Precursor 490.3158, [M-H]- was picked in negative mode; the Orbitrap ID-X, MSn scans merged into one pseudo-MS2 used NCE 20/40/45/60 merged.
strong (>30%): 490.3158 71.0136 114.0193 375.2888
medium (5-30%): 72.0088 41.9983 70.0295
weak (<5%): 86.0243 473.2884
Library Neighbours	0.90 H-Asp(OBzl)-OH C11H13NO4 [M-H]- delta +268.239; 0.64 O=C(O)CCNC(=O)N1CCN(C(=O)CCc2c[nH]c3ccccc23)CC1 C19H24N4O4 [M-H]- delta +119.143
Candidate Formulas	C28H45NO6 (-3.3 ppm), C29H43F2NO3 (+4.0 ppm), C27H45F4NS (+4.5 ppm); 30 CHNOPSFCl formulas within 5 ppm
Formula	C28H45NO6
Fragments	375.2888 C24H39O3-, 114.0193 C4H4NO3-, 72.0088 C2H2NO2-, 71.0136 C3H3O2-, 70.0295 C3H4NO-, 41.9983 CNO-
Groups	carboxylic acid; ester; primary amine; steroid-type tetracycle
Smiles	CC(CCC(=O)O)C1CCC2C3CCC4CC(OC(=O)C(N)CC(=O)O)CCC4(C)C3CCC12C
Name	alpha-2,3-sialyltransferase-IN-1
